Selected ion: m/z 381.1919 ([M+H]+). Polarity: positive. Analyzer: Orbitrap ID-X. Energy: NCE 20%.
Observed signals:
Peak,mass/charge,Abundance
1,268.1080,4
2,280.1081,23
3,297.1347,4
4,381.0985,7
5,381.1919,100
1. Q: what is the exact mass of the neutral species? 380.1848
2. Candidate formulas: C21H24N4O3 (-0.6 ppm), C14H29F4N2O3P (-1.5 ppm), C18H25FN4O4 (-3.6 ppm), C10H26F2N6O7 (+4.0 ppm), C14H29FN6OS2 (+4.7 ppm); 34 CHNOPSFCl formulas within 5 ppm
3. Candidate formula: C21H24N4O3
4. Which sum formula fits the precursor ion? C21H25N4O3+
5. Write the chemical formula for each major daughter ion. 297.1347 C16H17N4O2+, 280.1081 C16H14N3O2+, 268.1080 C15H14N3O2+
6. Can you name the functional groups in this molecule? amide, methoxy, benzene ring, pyrazole, pyrimidine
7. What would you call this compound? 2-(4-methoxyphenyl)-7-(3-methylbutanoyl)-5,6,7,8-tetrahydropyrazolo[1,5-a]pyrido[4,3-d]pyrimidin-9(1H)-one
8. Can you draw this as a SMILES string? COc1ccc(-c2cc3nc4c(c(=O)n3[nH]2)CN(C(=O)CC(C)C)CC4)cc1
